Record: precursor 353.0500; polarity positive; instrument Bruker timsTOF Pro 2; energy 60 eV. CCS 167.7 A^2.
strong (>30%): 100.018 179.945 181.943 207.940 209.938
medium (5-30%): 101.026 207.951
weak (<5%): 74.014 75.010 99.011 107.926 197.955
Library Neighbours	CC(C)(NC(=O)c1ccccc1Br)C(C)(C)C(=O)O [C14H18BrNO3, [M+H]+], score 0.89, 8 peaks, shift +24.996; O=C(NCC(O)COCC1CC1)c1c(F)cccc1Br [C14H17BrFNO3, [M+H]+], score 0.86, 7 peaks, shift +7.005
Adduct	[M+H]+
Formula	C15H17BrN2O3
Smiles	COCCC1COCCN1C(=O)c1cccc(C#N)c1Br
